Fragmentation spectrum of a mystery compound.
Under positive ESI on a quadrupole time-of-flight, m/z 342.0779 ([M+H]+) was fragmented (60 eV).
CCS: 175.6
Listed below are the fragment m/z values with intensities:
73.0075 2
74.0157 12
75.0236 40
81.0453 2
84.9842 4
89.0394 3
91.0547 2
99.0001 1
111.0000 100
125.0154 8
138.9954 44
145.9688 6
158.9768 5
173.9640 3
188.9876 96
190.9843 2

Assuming [M+H]+, what neutral mass results? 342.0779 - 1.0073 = 341.0706 Da.
97 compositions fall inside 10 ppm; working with C15H17Cl2N3O2 (+2.5 ppm; RDBE 8).
So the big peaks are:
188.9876 C8H7Cl2O+, loss of C7H11N3O
158.9768 C7H5Cl2+, loss of C8H13N3O2
145.9688 C6H4Cl2+, loss of C9H14N3O2
138.9954 C7H4ClO+, loss of C8H14ClN3O
125.0154 C7H6Cl+, loss of C8H12ClN3O2; chlorobenzyl
111.0000 C6H4Cl+, loss of C9H14ClN3O2
Identified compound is (2S,3S)-N-[(2,5-dichloro-4-methoxyphenyl)methyl]-2-(1H-pyrazol-5-yl)oxolan-3-amine; C15H17Cl2N3O2; COc1cc(Cl)c(CNC2CCOC2c2ccn[nH]2)cc1Cl
